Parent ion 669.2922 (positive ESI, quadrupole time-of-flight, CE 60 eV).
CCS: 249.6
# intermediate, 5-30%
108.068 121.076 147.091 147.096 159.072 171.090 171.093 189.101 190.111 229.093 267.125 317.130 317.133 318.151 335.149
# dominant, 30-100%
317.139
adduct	[2M+H]+
neutral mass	334.1430
formula	C19H18N4O2
precursor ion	C38H37N8O4+
smiles	CC1CC(=O)Nc2ccccc2N1Cc1nc2ccccc2c(=O)[nH]1
